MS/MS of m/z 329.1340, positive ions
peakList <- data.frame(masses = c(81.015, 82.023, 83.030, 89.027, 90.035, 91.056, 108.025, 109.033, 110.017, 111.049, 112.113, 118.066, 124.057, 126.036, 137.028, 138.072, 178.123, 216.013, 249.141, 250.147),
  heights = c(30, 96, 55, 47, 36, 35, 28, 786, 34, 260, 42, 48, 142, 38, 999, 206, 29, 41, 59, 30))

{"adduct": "[M+H]+", "neutral_mass": "328.1257", "formula": "C15H21FN2O3S", "fragments": "249.141 C14H18FN2O+; 216.013 C8H7FNO3S+; 138.072 C8H9FN+; 124.057 C7H7FN+; 112.113 C7H14N+", "name": "N-[2-fluoro-5-(4-methylazepane-1-carbonyl)phenyl]methanesulfonamide", "smiles": "CC1CCCN(C(=O)c2ccc(F)c(NS(C)(=O)=O)c2)CC1", "instrument": "Bruker timsTOF Pro 2", "collision_energy": "60 eV", "ccs": "175.4"}
